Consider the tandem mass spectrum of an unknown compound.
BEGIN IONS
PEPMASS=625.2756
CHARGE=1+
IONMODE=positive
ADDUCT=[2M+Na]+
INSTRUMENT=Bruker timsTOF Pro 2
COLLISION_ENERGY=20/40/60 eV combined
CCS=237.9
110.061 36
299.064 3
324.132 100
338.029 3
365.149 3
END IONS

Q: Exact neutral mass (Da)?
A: 301.1426
Q: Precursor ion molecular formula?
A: C32H38N6NaO6+
Q: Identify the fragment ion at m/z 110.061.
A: C6H8NO+
Q: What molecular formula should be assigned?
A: C16H19N3O3
Q: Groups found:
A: amide; alcohol; benzene ring; pyrimidine
Q: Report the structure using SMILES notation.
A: O=C(NCC1(O)CCCCC1)c1nc2ccccc2c(=O)[nH]1
